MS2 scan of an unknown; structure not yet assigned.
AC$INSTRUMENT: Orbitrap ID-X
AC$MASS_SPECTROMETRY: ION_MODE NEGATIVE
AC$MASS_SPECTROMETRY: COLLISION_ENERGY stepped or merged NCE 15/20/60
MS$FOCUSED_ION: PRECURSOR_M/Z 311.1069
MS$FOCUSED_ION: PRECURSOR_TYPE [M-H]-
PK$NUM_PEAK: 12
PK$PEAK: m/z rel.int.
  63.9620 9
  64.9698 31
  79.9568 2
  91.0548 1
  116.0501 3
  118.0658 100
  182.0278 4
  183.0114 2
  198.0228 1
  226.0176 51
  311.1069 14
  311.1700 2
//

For [M-H]- the neutral molecule weighs 311.1069 + 1.0073 = 312.1142.
Accurate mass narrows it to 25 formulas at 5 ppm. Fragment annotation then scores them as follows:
C17H17ClN4 0.0 ppm, 76%
C14H20N2O4S -0.6 ppm, 100%
C12H14F2N6O2 -1.5 ppm, 79%
C15H13FN6O +2.2 ppm, 79%
C14H20N2O4S explains m/z 64.9698 as HO2S-, a fragment for which C12H14F2N6O2 has no subformula.
In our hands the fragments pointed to C14H20N2O4S: -0.6 ppm, RDBE 6.
Assign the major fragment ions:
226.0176 C9H8NO4S-, loss of C5H11N
182.0278 C8H8NO2S-, loss of C6H11NO2
118.0658 C8H8N-, loss of C6H11NO4S
64.9698 HO2S-, loss of C14H18N2O2
63.9620 O2S-, loss of C14H19N2O2
Formula C14H20N2O4S - structure CC1CCCN1S(=O)(=O)NC(Cc1ccccc1)C(=O)O.
